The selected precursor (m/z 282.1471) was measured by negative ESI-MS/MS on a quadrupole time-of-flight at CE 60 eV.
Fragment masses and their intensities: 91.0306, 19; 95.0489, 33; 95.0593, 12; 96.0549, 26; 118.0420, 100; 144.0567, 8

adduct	[M-H]-
formula	C14H17N7
smiles	Cc1nc(CN2CCN(c3ccc(C#N)cn3)CC2)n[nH]1
